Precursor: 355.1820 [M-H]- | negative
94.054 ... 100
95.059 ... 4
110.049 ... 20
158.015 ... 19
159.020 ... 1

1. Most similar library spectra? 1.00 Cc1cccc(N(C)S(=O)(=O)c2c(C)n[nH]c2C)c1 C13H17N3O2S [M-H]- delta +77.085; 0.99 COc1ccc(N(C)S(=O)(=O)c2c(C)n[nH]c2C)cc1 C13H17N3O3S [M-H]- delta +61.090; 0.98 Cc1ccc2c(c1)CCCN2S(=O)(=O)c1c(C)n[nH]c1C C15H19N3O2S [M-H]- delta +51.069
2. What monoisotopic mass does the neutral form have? 356.1882
3. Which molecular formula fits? C16H28N4O3S
4. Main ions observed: 158.015 C5H6N2O2S-; 94.054 C5H6N2-
5. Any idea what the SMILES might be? COC1CCCC1NC1CCN(S(=O)(=O)c2c(C)n[nH]c2C)CC1
6. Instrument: Bruker timsTOF Pro 2
7. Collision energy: 60 eV
8. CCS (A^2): 186.7
